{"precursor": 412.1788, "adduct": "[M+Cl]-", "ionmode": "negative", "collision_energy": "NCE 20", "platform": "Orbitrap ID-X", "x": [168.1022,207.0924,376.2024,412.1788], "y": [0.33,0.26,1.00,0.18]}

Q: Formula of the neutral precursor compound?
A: C23H27N3O2
Q: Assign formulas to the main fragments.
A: 376.2024 C23H26N3O2-; 207.0924 C14H11N2-; 168.1022 C9H14NO2-
Q: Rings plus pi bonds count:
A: 12
Q: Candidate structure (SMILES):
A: O=C(NC1CCCCCC1CO)C(c1ccccc1)n1cnc2ccccc21
